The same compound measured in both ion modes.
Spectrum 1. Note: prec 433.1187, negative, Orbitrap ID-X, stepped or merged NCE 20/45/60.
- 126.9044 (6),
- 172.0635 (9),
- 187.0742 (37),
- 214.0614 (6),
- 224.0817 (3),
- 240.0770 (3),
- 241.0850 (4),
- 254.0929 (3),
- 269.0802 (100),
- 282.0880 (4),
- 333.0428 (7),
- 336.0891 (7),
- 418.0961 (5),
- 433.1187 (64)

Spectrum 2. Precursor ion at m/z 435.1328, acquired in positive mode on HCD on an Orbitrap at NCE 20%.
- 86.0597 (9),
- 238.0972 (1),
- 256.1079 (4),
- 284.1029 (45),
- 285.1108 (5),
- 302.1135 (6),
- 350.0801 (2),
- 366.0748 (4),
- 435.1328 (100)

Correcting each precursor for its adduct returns 434.1260 from 433.1187 as [M-H]-, 434.1255 from 435.1328 as [M+H]+.
formula	C19H22N4O6S
fragments	from the [M+H]+ precursor, 284.1029 C15H14N3O3+; 256.1079 C14H14N3O2+; 86.0597 C4H8NO+
smiles	COc1ccc(-c2c(C)nn3c2NC(=O)CCC3=O)cc1S(=O)(=O)N1CCOCC1
name	3-[4-METHOXY-3-(MORPHOLINE-4-SULFONYL)PHENYL]-2-METHYL-4H,5H,6H,7H,8H-PYRAZOLO[1,5-A][1,3]DIAZEPINE-5,8-DIONE
